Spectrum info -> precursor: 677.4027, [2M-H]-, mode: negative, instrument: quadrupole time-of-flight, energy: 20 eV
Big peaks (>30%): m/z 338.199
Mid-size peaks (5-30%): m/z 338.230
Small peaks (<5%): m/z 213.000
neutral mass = 339.2059
formula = C19H25N5O
fragments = 338.199 C19H24N5O-
